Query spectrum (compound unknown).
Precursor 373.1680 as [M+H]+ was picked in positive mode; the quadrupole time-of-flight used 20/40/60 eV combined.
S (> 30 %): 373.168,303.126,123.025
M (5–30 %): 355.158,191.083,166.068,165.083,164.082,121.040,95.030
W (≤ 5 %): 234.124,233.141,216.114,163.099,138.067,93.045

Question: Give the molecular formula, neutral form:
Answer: C19H21FN4O3
Question: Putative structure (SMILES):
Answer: CC(C)C(=O)Nc1cc(C(=O)NCCNC(=O)c2ccccc2F)ccn1
